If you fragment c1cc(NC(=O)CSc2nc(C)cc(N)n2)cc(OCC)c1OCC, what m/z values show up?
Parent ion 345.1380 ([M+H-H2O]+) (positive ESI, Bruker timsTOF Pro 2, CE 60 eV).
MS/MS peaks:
- tall (30-100%): 77.039 [C6H5+]; 107.049 [C7H7O+]; 135.044 [C8H7O2+]
- medium (5-30%): 79.054; 92.026 [C4H2N3+]
- short (0-5%): 160.076 [C10H10NO+]; 204.102 [C12H14NO2+]
CCS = 188.3
